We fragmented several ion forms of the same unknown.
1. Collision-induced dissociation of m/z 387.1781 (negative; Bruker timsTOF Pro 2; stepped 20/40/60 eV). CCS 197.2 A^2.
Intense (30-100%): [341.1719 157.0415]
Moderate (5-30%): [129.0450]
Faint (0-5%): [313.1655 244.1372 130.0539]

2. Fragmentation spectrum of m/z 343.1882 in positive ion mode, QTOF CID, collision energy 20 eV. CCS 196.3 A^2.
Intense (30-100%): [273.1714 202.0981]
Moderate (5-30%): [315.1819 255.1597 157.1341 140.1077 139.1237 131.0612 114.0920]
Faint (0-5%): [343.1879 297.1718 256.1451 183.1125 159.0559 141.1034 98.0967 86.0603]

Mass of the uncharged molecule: 342.1799 from 387.1781 as [M+HCOO]-; 342.1809 from 343.1882 as [M+H]+.
1. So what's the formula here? C17H22N6O2
2. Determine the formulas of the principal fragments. from the [M+HCOO]- precursor, 341.1719 C17H21N6O2-
3. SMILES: O=C(C)N1CCN(C(=O)Cc2ccc(-n3cnnn3)cc2)C(C)(C)C1
